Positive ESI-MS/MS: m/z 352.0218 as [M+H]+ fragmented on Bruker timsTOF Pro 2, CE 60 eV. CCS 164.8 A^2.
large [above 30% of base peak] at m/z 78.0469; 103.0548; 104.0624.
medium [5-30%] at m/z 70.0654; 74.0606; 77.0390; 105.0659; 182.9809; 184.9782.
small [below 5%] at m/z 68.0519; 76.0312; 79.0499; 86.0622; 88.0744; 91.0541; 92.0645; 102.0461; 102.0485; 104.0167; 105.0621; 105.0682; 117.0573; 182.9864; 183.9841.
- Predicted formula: C12H18BrNO4S
- List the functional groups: alcohol; sulfonamide; benzene ring; aryl bromide
- Structure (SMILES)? Cc1cc(C)c(S(=O)(=O)N(CCO)CCO)cc1Br
- What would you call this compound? 5-bromo-N,N-bis(2-hydroxyethyl)-2,4-dimethylbenzene-1-sulfonamide
